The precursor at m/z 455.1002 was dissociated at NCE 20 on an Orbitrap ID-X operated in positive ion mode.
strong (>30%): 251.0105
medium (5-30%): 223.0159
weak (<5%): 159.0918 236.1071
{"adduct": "[M+H]+", "candidate_formulas": "C23H19ClN2O6 (-0.5 ppm), C21H19Cl2F3N4 (-2.1 ppm), C24H14N4O6 (+3.5 ppm), C13H27O13PS (+4.2 ppm), C14H23F4N2O6PS (-4.7 ppm); 185 CHNOPSFCl formulas within 5 ppm", "formula": "C23H19ClN2O6", "fragments": "251.0105 C12H8ClO4+; 223.0159 C11H8ClO3+; 159.0918 C10H11N2+", "class": "Carboxylic acids and derivatives", "smiles": "Cc1c(CC(=O)NC(Cc2c[nH]c3ccccc23)C(=O)O)c(=O)oc2cc(O)c(Cl)cc12"}
